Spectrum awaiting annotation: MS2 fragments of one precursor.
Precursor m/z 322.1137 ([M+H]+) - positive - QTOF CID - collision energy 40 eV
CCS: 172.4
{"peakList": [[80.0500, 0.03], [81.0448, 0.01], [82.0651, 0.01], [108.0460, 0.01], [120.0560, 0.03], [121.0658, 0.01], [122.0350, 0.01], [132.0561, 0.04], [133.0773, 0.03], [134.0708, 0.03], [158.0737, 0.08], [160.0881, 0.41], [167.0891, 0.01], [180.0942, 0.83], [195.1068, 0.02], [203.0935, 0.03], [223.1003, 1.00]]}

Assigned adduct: [M+H]+. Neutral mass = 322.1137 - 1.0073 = 321.1064 Da.
The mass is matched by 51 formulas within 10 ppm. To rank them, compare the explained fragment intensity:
C14H16FN5OS +1.4 ppm, 100%
C11H14F3N5O3 +4.8 ppm, 100%
C16H14F3N3O -7.7 ppm, 100%
Tie-break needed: C14H16FN5OS = C11H14F3N5O3 on fragment coverage. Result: C14H16FN5OS (+1.4 ppm, RDBE 9).
My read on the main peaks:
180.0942 C9H11FN3+, loss of C5H6N2OS
160.0881 C6H11FN3O+, loss of C8H6N2S
134.0708 C7H8N3+, loss of C7H9FN2OS
133.0773 C5H10FN2O+, loss of C9H7N3S
132.0561 C7H6N3+, loss of C7H11FN2OS
120.0560 C6H6N3+, loss of C8H11FN2OS
Possible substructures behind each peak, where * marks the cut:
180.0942 *CC1CC(F)CN1c1cccnn1
160.0881 *NC(=O)NCC1CC(F)CN1*
Formula C14H16FN5OS - structure O=C(NCC1CC(F)CN1c1cccnn1)Nc1ccsc1.
Heads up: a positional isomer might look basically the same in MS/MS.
